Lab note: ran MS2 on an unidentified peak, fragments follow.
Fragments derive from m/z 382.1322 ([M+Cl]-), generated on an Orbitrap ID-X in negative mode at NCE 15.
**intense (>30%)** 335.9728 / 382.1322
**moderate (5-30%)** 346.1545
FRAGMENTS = 346.1545 C21H20N3O2-
NEUTRAL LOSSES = ClH (hydrogen chloride) to 346.1545
FORMULA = C21H21N3O2
RDBE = 13
SMILES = O=C(NCc1cccc2cc[nH]c12)N1CCC2(C1)OCc1ccccc12
